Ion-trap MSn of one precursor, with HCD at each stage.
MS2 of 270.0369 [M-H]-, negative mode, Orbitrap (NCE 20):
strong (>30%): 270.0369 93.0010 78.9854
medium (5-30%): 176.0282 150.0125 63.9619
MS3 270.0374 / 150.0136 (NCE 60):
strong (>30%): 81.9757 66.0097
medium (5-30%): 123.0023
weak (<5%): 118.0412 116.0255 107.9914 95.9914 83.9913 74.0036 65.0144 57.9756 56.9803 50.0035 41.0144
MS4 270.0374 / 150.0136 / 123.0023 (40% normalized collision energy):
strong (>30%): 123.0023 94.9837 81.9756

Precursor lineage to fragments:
C10H12N3O2S2-, minus C4H8O2S gives C6H4N3S-, minus CHN gives C5H3N2S-
{"formula": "C10H13N3O2S2", "smiles": "CC(CS(C)(=O)=O)Nc1ncnc2ccsc12"}
